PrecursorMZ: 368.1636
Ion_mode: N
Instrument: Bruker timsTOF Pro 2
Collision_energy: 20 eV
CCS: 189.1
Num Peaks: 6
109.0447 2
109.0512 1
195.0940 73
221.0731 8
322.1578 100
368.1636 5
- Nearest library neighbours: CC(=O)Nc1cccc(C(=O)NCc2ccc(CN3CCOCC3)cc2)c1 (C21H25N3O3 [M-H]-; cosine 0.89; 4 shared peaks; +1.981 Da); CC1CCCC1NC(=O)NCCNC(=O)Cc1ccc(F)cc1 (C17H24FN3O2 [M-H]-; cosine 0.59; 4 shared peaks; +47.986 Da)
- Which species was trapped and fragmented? [M+HCOO]-
- Formulas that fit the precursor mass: C16H22FN3O3 (+2.7 ppm), C14H24F3N3S (+3.4 ppm), C24H21N (-6.2 ppm), C11H20F3N7O (-8.5 ppm), C21H22FNO (-9.7 ppm); 30 CHNOPSFCl formulas within 10 ppm
- Candidate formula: C16H22FN3O3
- Annotated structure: O=C(Cc1ccc(F)cc1)NCCNC(=O)NCC1CCCO1
